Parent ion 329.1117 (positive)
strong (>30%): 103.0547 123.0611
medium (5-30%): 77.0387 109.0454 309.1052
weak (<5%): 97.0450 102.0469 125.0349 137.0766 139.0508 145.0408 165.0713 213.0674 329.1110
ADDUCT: [M+H]+
CANDIDATE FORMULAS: C12H25ClN2O2S2 (-0.5 ppm), C15H15F3N2O3 (+2.9 ppm), C13H17F5N2S (+3.5 ppm), C8H18F2N8S2 (-6.0 ppm); 71 CHNOPSFCl formulas within 10 ppm
FORMULA: C15H15F3N2O3
PRECURSOR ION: C15H16F3N2O3+
FRAGMENTS: 309.1052 C15H15F2N2O3+; 103.0547 C8H7+; 77.0387 C6H5+
DIAGNOSTIC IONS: 77.0387 = phenyl
SMILES: c1cccc(C(C)CC(=O)Nc2c(OC(F)F)noc2C)c1F
INSTRUMENT: Bruker timsTOF Pro 2
COLLISION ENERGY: stepped 20/40/60 eV
CCS: 167.1
